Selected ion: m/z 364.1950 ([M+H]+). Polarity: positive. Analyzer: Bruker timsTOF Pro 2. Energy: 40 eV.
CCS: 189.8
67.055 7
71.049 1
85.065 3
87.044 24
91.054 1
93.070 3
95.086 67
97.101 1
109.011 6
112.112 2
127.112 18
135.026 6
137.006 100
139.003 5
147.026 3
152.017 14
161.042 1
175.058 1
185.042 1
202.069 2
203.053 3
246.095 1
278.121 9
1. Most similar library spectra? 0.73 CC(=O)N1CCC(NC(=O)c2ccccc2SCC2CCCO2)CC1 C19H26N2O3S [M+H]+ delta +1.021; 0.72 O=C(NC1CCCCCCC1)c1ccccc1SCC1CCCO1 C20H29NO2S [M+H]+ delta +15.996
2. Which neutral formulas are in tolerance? C20H29NO3S (+2.5 ppm), C14H29ClF3N3O2 (-6.4 ppm), C10H24F3N7O4 (+9.7 ppm); 41 CHNOPSFCl formulas within 10 ppm
3. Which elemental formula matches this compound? C20H29NO3S
4. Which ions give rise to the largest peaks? 137.006 C7H5OS+, 127.112 C8H15O+, 95.086 C7H11+
5. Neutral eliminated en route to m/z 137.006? C13H25NO2
6. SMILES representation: N(C(=O)c1ccccc1SCC1CCCO1)C1C(C)C(OC)C1(C)C
